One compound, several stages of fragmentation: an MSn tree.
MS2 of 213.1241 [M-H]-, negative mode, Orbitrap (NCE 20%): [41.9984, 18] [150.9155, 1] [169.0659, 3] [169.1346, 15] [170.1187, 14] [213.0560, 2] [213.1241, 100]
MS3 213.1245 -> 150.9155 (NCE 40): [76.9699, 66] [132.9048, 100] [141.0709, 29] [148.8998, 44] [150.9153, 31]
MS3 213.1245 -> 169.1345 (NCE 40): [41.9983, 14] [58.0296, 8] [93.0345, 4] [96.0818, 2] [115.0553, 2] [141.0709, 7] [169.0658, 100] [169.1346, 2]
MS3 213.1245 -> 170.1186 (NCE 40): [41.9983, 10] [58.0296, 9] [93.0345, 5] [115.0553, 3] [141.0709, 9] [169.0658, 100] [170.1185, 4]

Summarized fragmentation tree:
C10H17N2O3- -(CO2)-> C9H17N2O-
C10H17N2O3- -(CHNO)-> C9H16NO2-
- Elemental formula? C10H18N2O3
- Natural-product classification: Alkaloids / Histidine alkaloids
- What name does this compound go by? d-Desthiobiotin
- Putative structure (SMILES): CC1NC(=O)NC1CCCCCC(=O)O
- The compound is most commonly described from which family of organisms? Enterobacteriaceae
